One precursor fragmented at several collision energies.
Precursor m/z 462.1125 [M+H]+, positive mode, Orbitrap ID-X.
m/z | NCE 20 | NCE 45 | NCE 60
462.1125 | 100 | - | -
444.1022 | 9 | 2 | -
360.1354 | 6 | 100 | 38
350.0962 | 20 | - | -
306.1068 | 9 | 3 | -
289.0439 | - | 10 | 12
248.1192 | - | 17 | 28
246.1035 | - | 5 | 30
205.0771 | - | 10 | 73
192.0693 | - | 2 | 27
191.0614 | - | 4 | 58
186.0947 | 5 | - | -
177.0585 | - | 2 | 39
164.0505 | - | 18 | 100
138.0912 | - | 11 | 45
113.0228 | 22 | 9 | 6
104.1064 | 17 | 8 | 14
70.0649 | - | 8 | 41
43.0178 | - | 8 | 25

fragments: 360.1354 C18H19FN3O4+, 350.0962 C19H16N3O2S+, 289.0439 C14H10FN2O2S+, 246.1035 C13H13FN3O+, 205.0771 C11H10FN2O+, 191.0614 C10H8FN2O+, 138.0912 C8H12NO+, 113.0228 C5H5O3+
formula: C21H20FN3O6S
class: Quinolines and derivatives / Quinoline carboxylic acids
name: Prulifloxacin
smiles: Cc1oc(=O)oc1CN1CCN(c2cc3c(cc2F)c(=O)c(C(=O)O)c2n3C(C)S2)CC1
